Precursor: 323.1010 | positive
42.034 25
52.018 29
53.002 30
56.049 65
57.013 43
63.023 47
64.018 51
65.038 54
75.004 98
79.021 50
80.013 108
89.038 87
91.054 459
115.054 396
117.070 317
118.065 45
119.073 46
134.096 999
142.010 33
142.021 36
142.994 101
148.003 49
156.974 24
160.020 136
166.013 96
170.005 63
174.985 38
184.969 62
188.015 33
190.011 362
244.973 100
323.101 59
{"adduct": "[M+H-H2O]+", "candidate_formulas": "C9H15F3N8OS (+0.4 ppm), C8H17ClF4N6O2 (+1.5 ppm), C16H15F3N2O3 (+2.4 ppm); 46 CHNOPSFCl formulas within 5 ppm", "formula": "C16H15F3N2O3", "groups": "amide; alcohol; benzene ring; pyridine; trifluoromethyl", "smiles": "CC(O)(CNC(=O)c1c[nH]c(=O)c(C(F)(F)F)c1)c1ccccc1", "instrument": "Orbitrap ID-X, MSn scans merged into one pseudo-MS2", "collision_energy": "merged NCE 20/30/40/60"}
